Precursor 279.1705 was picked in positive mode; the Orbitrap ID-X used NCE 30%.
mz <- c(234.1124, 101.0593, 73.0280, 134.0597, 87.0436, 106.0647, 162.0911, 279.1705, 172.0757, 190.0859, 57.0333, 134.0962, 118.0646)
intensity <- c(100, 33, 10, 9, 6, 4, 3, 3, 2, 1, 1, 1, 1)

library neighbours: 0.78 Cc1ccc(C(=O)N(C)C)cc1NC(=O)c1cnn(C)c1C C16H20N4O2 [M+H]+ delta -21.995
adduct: [M+H]+
formula: C15H22N2O3
precursor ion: C15H23N2O3+
smiles: O=C(Nc1ccccc1CNCC)C1OCCOC1C
